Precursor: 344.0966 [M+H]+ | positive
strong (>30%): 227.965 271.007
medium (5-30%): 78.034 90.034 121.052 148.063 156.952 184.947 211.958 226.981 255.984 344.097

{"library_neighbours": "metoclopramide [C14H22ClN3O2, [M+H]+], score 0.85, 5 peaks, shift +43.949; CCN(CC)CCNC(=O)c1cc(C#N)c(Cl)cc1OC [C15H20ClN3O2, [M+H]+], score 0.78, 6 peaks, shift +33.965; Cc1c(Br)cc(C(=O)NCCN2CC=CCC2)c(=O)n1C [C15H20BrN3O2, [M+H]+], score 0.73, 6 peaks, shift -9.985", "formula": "C14H22BrN3O2", "smiles": "CCN(CC)CCNC(=O)c1cc(Br)c(N)cc1OC", "name": "bromopride", "instrument": "Orbitrap ID-X, MSn scans merged into one pseudo-MS2", "collision_energy": "NCE 20/30/40/60 merged"}
